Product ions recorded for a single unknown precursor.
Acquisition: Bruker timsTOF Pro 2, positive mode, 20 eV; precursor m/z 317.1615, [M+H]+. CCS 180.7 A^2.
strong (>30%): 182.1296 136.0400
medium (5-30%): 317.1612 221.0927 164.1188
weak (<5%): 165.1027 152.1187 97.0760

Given [M+H]+, one obtains M = 317.1615 - 1.0073 = 316.1542 Da.
36 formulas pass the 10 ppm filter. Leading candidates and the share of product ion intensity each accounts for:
C9H20N10OS 0.0 ppm, 100%
C13H21FN4O4 -1.5 ppm, 100%
C16H20N4O3 +2.2 ppm, 100%
C11H21ClN8O +4.9 ppm, 100%
C10H21N8O2P +5.4 ppm, 100%
Result: C16H20N4O3 (+2.2 ppm, RDBE 9). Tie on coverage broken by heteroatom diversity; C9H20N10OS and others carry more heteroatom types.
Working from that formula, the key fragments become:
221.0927 C11H13N2O3+, loss of C5H8N2
182.1296 C9H16N3O+, loss of C7H5NO2
164.1188 C9H14N3+, loss of C7H7NO3
136.0400 C7H6NO2+, loss of C9H15N3O
The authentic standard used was N-[(2R,3S)-2-(1,3-dimethyl-1H-pyrazol-4-yl)oxolan-3-yl]-6-hydroxy-2-methylpyridine-3-carboxamide, C16H20N4O3, SMILES Cc1nc(O)ccc1C(=O)NC1CCOC1c1cn(C)nc1C.
